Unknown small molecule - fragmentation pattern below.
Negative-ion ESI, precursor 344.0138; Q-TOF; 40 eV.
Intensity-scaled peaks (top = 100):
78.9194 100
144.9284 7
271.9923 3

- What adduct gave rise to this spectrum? [M-H]-
- Exact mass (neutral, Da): 345.0212
- Major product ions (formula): 144.9284 C4H2BrO-, 78.9194 Br-
- Can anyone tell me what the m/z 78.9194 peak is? Br-
- Molecular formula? C13H16BrNO5
- What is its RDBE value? 6
- Deduced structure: O=C(O)CCN(CC1CCCO1)C(=O)c1ccc(Br)o1
